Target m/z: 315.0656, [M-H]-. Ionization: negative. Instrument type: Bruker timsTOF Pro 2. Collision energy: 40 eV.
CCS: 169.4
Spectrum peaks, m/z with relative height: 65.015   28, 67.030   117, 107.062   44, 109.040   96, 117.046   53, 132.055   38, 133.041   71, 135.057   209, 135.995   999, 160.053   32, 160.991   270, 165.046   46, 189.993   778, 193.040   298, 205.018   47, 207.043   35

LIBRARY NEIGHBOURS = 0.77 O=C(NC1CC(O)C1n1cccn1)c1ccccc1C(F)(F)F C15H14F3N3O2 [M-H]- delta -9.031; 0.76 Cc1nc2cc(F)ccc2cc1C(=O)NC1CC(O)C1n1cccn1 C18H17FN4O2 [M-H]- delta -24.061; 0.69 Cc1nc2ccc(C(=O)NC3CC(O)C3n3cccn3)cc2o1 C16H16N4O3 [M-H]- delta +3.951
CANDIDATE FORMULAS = C15H13ClN4O2 (+0.5 ppm), C11H14FN4O4P (-2.5 ppm), C11H17N4O3PS (-9.6 ppm); 75 CHNOPSFCl formulas within 10 ppm
FORMULA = C15H13ClN4O2
SMILES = N#Cc1ccc(Cl)c(C(=O)NC2CC(O)C2n2cccn2)c1
